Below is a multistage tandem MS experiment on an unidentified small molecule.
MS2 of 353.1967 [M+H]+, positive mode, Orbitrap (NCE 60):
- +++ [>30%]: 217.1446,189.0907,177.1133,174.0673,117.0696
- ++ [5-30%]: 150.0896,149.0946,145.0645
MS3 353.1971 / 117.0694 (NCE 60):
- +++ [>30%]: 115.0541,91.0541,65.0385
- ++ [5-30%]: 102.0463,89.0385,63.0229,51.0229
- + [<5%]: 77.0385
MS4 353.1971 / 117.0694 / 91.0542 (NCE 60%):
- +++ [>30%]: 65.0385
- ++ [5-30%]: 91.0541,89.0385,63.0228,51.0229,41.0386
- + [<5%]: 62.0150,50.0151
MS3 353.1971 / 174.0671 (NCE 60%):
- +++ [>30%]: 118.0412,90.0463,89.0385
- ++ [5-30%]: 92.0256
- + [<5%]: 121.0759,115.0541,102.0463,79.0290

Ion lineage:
C20H25N4O2+, minus C11H16N4O2 gives C9H9+, minus C2H2 gives C7H7+
State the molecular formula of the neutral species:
C20H24N4O2
Output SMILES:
c1nc(N2CCCC2)cc(N2CCCC2c2ccc3c(c2)OCCO3)n1
